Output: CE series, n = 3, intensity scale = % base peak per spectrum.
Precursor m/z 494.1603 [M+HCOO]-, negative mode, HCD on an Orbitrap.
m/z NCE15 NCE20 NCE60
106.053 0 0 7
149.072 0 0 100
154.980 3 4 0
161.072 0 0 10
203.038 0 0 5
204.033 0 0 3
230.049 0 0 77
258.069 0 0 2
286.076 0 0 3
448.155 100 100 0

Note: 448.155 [C24H23ClN5O2-] is the top peak at low CE, replaced by 149.072 [C8H9N2O-] once the energy is high.
{"fragments": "448.155 C24H23ClN5O2-, 230.049 C12H9ClN3-, 161.072 C9H9N2O-, 149.072 C8H9N2O-", "formula": "C24H24ClN5O2", "smiles": "CC(=O)Nc1ccc(NC(=O)C2CCCN(c3ccc(-c4ccc(Cl)cc4)nn3)C2)cc1"}
